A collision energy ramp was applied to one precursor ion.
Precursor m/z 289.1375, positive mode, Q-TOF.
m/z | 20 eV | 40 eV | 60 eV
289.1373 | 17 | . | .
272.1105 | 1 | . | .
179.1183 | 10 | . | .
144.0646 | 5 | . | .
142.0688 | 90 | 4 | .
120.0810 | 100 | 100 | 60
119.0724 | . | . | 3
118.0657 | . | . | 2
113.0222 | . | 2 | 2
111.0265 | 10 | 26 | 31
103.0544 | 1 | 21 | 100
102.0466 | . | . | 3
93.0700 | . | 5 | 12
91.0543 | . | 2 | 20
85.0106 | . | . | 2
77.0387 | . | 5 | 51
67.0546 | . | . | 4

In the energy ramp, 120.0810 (C8H10N+) starts as the base peak and 103.0544 (C8H7+) ends as it.
1. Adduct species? [M+H]+
2. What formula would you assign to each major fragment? 142.0688 C7H12NS+; 120.0810 C8H10N+; 111.0265 C6H7S+; 103.0544 C8H7+; 93.0700 C7H9+; 91.0543 C7H7+; 77.0387 C6H5+
3. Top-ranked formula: C16H20N2OS
4. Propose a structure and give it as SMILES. CN(CCc1cccs1)C(=O)C(N)Cc1ccccc1
5. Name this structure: 2-amino-N-methyl-3-phenyl-N-[2-(thiophen-2-yl)ethyl]propanamide
